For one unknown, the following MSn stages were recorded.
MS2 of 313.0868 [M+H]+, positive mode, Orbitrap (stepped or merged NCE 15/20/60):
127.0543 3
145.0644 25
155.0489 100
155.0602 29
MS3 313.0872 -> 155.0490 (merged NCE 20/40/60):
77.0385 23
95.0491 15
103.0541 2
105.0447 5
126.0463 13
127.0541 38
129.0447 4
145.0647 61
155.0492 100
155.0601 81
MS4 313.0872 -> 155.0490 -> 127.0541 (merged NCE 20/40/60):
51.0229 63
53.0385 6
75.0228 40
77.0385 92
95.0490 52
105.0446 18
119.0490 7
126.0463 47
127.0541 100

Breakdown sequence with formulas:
C14H13N6OS+ -(C3H6N6S)-> C11H7O+ -(CO)-> C10H7+
FORMULA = C14H12N6OS
SMILES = C(=O)(NC(=S)Nc1nnn(C)n1)c1cccc2ccccc12
